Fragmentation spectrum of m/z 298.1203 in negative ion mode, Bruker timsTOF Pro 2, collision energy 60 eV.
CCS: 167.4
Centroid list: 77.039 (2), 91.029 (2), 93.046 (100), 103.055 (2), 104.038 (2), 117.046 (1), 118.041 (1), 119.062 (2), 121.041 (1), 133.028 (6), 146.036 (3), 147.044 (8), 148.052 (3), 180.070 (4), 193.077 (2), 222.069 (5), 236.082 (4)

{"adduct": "[M-H]-", "formula": "C16H17N3O3", "fragments": "236.082 C14H10N3O-, 222.069 C13H8N3O-, 148.052 C7H6N3O-, 147.044 C9H7O2-, 93.046 C5H5N2-", "name": "2-[N-methyl-1-(4-methylpyrimidin-5-yl)formamido]-3-phenylpropanoic acid", "smiles": "N(C)(C(=O)c1cncnc1C)C(Cc1ccccc1)C(=O)O"}
